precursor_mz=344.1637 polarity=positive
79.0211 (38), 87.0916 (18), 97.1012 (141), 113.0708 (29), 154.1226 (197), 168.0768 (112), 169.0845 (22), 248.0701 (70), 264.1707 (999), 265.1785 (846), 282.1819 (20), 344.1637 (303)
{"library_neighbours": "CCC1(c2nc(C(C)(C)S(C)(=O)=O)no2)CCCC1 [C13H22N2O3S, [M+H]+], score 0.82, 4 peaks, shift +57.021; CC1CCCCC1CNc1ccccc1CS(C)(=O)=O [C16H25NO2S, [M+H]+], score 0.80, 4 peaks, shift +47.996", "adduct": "[M+H]+", "formula": "C15H25N3O4S", "groups": "amide; sulfone", "smiles": "CN(CC1CCCCC1)C(=O)c1nnc(C(C)(C)S(C)(=O)=O)o1", "name": "N-(cyclohexylmethyl)-5-(2-methanesulfonylpropan-2-yl)-N-methyl-1,3,4-oxadiazole-2-carboxamide", "instrument": "Orbitrap ID-X", "collision_energy": "NCE 20"}
